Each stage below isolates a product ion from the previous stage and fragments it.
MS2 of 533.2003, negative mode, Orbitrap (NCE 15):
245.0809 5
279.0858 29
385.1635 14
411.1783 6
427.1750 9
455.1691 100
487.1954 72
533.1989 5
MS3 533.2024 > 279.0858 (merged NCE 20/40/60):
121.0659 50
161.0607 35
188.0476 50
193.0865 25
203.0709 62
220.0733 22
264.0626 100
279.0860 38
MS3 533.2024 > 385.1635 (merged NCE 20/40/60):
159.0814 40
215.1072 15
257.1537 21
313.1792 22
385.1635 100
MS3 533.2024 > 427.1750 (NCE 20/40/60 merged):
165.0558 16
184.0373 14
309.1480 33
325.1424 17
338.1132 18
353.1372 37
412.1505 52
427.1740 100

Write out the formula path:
C27H33O11- -(C13H18O5)-> C14H15O6-
C27H33O11- -(C5H8O5)-> C22H25O6-
C27H33O11- -(C3H6O4)-> C24H27O7-
adduct: [M+HCOO]-
formula: C26H32O9
class: Steroids and steroid derivatives / Steroid lactones
smiles: C=C1CC2(O)C3(C)CCC(=O)C(C)(C)C3=C(O)C(=O)C2(C)C2C(=O)OC(C)(C(=O)OC)C(=O)C12C
name: Terretonin
main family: Trichocomaceae
